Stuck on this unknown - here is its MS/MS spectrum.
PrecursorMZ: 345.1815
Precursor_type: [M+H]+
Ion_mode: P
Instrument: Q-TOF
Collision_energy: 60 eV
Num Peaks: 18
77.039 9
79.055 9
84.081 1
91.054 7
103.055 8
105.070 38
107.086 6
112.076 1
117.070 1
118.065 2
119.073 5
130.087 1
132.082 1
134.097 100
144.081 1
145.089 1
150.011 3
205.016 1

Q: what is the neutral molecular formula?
C19H24N2O4
Detected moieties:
carboxylic acid, amide, lactam, benzene ring, piperidine
What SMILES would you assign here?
Cc1cccc(N2CC(C(=O)N3CCC(C(=O)O)CC3)CC2=O)c1C
